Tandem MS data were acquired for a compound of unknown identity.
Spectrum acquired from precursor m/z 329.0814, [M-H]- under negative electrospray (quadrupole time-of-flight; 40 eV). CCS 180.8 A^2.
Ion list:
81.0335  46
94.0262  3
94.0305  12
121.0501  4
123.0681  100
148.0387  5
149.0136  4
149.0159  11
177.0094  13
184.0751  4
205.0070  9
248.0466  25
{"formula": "C16H15ClN4O2", "smiles": "Cc1c(Cl)ccc2c(CC(=O)N3CCn4cnnc4C3)coc12"}
